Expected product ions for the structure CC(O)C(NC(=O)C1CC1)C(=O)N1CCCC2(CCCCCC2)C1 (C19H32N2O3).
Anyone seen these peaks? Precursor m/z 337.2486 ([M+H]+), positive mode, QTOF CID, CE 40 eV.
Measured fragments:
strong (>30%): 168.176 [C11H22N+]
medium (5-30%): 142.087 [C7H12NO2+] 69.034 [C4H5O+] 95.086 [C7H11+] 109.101 [C8H13+] 74.060 [C3H8NO+]
weak (<5%): 124.077 [C7H10NO+] 83.085 [C6H11+]
CCS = 183.7
